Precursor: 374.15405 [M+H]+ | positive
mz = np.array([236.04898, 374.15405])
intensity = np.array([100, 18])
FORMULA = C19H23N3O3S
FRAGMENTS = 236.04898 C10H10N3O2S+
SMILES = CS(=O)(=O)c1ccc2ncnc(N3CC4(CCOCC4)C3C3CC3)c2c1
INSTRUMENT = Orbitrap ID-X
COLLISION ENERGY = NCE 20
